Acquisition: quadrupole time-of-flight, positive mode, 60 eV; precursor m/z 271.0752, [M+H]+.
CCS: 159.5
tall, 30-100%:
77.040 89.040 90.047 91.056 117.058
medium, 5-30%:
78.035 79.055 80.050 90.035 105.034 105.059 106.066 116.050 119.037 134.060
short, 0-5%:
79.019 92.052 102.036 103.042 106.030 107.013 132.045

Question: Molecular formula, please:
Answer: C11H14N2O4S
Question: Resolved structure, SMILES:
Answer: CN(C)S(=O)(=O)c1ccc(N2CCOC2=O)cc1
